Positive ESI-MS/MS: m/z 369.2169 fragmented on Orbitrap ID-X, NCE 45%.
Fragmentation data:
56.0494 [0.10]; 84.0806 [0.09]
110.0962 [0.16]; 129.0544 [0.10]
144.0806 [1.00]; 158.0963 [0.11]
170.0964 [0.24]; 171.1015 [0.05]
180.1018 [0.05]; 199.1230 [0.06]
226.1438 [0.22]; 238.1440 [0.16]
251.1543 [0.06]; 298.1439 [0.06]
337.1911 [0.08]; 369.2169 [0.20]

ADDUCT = [M+H]+
FORMULA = C22H28N2O3
SMILES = CCC1CN2CCc3c([nH]c4ccccc34)C2CC1C(=COC)C(=O)OC
NAME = Hirsutine
